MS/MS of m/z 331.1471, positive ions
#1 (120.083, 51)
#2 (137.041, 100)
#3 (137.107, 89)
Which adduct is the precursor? [M+H]+. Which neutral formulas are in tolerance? C9H21F2N6O3P (+5.3 ppm), C18H19FN2O3 (+5.6 ppm), C9H23ClN6O5 (-6.1 ppm), C14H18N8S (+7.0 ppm), C10H27ClN6S2 (-8.8 ppm); 57 CHNOPSFCl formulas within 10 ppm. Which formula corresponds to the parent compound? C18H19FN2O3. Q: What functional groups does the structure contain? amide, secondary amine, benzene ring, aryl fluoride. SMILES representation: CNC(=O)C(NCc1cc(F)cc2c1OCOC2)c1ccccc1. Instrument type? Bruker timsTOF Pro 2. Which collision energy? 40 eV. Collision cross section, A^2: 173.4.
